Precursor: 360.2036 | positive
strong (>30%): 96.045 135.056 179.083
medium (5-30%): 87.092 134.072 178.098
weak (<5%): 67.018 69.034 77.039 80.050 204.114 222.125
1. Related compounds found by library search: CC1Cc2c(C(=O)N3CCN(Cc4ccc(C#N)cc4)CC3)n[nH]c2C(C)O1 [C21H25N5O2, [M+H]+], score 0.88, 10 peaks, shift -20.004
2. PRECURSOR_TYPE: [M+H]+
3. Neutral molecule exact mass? 359.1957
4. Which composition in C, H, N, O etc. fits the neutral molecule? C18H25N5O3
5. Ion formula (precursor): C18H26N5O3+
6. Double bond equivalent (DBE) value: 9
7. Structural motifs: amide, tertiary amine, piperazine, pyrazole
8. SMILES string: Cc1ocnc1CN1CCN(C(=O)c2n[nH]c3c2CC(C)OC3C)CC1
9. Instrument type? Bruker timsTOF Pro 2
10. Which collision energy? 60 eV
11. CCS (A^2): 195.3
